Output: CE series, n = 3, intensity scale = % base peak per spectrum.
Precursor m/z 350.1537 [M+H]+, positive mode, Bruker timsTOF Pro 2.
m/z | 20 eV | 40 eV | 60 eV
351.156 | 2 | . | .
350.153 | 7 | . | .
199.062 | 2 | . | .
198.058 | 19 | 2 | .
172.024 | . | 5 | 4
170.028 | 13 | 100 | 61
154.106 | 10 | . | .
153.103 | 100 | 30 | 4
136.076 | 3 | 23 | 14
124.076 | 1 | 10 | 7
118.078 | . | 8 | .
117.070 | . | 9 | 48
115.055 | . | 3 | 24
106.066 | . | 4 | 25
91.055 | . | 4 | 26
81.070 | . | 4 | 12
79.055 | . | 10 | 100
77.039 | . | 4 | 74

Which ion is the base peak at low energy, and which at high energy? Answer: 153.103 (C8H13N2O+) and 79.055 (C6H7+), respectively.
Question: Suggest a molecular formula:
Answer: C17H23N3O3S
Question: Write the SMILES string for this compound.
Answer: CCC(NCc1noc2c1CCCC2)c1cccc(S(N)(=O)=O)c1
